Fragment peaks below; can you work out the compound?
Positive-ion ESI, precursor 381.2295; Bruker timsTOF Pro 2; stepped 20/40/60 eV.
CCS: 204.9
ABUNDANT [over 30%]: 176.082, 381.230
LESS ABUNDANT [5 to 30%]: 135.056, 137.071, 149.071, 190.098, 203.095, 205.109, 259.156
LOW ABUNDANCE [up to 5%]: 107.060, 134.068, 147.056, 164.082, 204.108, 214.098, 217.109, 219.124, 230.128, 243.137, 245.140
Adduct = [M+H]+
Neutral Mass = 380.2212
Precursor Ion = C22H29N4O2+
Fragments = 259.156 C14H19N4O+; 205.109 C10H13N4O+; 190.098 C10H12N3O+; 176.082 C9H10N3O+; 149.071 C8H9N2O+
Formula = C22H28N4O2
Rdbe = 11
Groups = tertiary amine; aniline nitrogen; benzene ring; piperidine; furan; pyrimidine
Smiles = Cc1ccc(C)c(OC2CCN(Cc3nc(N)c4c(C)c(C)oc4n3)CC2)c1
